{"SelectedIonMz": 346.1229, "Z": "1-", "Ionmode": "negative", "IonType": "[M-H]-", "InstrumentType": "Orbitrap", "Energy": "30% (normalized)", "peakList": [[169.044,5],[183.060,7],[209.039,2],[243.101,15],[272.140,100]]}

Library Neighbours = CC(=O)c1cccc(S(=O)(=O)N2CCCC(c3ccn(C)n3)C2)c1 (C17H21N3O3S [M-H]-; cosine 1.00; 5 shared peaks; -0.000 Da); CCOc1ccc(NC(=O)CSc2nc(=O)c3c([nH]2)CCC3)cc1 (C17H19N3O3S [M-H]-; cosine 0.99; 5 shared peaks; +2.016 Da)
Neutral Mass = 347.1304
Candidate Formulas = C17H21N3O3S (-0.5 ppm), C12H24F2NO6P (-2.2 ppm), C12H24F3N3OS2 (-3.2 ppm), C12H16F3N7O2 (-4.6 ppm); 35 CHNOPSFCl formulas within 5 ppm
Formula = C17H21N3O3S
Smiles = CCCc1cc(=O)nc(SCC(=O)Nc2ccc(OCC)cc2)[nH]1
